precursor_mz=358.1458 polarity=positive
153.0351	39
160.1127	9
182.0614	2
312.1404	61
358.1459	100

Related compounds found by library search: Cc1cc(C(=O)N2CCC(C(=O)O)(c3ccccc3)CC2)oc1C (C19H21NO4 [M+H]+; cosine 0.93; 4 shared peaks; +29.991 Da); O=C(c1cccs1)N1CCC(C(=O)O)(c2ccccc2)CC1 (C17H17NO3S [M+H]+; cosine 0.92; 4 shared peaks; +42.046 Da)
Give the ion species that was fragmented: [M+H]+
Formula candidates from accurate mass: C20H20FNO4 (+2.5 ppm), C18H25F2NS2 (-3.1 ppm), C13H17F2N7O3 (+6.8 ppm); 69 CHNOPSFCl formulas within 10 ppm
What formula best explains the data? C20H20FNO4
For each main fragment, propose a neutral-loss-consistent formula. 312.1404 C19H19FNO2+, 153.0351 C8H6FO2+
SMILES: COc1cccc(C(=O)N2CCC(C(=O)O)(c3ccccc3)CC2)c1F
Which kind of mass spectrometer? Bruker timsTOF Pro 2
Collision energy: 20 eV
Collision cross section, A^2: 185.1
